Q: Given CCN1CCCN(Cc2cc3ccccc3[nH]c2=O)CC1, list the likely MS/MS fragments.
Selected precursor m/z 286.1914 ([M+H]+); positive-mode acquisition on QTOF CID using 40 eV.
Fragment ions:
86.097	3 <C5H12N+>
127.123	2 <C7H15N2+>
128.050	3 <C9H6N+>
129.139	6 <C7H17N2+>
130.065	35 <C9H8N+>
158.060	100 <C10H8NO+>
